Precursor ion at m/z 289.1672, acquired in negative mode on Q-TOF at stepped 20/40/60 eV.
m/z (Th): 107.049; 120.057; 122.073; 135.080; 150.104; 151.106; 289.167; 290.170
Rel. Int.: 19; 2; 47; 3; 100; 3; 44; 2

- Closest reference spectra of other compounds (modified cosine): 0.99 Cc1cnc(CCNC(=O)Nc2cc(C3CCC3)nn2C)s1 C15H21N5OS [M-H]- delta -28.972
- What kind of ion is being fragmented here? [M-H]-
- Exact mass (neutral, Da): 290.1743
- Which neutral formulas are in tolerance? C15H22N4O2 (+0.7 ppm), C8H22N10S (-1.7 ppm), C10H23ClN8 (+3.6 ppm); 13 CHNOPSFCl formulas within 10 ppm
- What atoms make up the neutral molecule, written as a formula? C15H22N4O2
- Assigned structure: Cn1nc(C2CCC2)cc1NC(=O)NC1CC2CCC1O2
